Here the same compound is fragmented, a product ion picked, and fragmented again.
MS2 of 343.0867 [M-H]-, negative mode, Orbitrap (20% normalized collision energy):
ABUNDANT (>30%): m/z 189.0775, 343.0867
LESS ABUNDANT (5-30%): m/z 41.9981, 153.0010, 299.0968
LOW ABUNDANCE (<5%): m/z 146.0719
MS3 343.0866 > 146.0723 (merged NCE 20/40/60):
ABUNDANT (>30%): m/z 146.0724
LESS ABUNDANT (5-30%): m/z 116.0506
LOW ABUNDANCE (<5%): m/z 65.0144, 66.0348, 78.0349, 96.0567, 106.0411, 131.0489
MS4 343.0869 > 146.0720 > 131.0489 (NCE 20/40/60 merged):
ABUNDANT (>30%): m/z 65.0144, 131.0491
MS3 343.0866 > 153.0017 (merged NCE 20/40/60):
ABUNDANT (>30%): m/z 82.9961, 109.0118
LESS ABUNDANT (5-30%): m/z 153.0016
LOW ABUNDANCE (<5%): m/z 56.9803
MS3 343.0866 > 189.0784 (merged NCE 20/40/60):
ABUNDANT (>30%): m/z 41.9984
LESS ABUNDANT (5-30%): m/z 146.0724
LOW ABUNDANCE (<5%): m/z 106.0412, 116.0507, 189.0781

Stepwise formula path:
C16H15N4O3S- -(C8H7NO3S)-> C8H8N3- -(CH3)-> C7H5N3-
C16H15N4O3S- -(C9H10N4O)-> C7H5O2S-
C16H15N4O3S- -(C7H6O2S)-> C9H9N4O-
1. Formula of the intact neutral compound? C16H16N4O3S
2. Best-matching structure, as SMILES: Cc1cc2ncc(C(=O)NC(CC(=O)O)c3cccs3)c(C)n2n1
